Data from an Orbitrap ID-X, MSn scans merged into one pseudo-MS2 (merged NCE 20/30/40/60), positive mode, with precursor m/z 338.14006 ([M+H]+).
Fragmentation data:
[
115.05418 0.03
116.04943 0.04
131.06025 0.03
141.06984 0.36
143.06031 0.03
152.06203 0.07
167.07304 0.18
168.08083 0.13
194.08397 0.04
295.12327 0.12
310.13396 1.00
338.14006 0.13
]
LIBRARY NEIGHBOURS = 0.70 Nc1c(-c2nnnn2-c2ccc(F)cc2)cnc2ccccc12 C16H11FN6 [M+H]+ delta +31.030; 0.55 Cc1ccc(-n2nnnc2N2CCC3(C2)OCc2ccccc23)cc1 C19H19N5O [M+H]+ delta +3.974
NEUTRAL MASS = 337.1327
FORMULA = C21H15N5
PRECURSOR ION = C21H16N5+
RDBE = 17
SMILES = c1ccc(-c2ccc(-n3nnnc3-c3c[nH]c4ccccc34)cc2)cc1
